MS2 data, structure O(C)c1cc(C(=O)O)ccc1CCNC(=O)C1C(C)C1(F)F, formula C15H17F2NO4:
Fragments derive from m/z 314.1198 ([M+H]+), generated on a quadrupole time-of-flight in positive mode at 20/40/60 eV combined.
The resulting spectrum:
<pre>
77.039: 19.3 C6H5+
79.055: 18.4 C6H7+
103.055: 24.3 C8H7+
105.070: 30.5 C8H9+
161.060: 51.6 C10H9O2+
179.071: 100.0 C10H11O3+
196.097: 27.5
296.110: 33.0 C15H16F2NO3+
</pre>
